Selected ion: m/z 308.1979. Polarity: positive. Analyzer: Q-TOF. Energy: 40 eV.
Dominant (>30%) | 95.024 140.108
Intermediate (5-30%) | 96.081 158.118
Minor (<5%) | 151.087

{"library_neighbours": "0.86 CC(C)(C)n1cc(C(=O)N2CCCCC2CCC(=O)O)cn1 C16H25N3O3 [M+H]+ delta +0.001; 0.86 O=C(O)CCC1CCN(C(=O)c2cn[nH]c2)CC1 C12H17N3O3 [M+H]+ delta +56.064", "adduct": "[M+H]+", "neutral_mass": "307.1896", "formula": "C16H25N3O3", "smiles": "CC(C)(C)n1cc(C(=O)N2CCCC(CCC(=O)O)C2)cn1"}
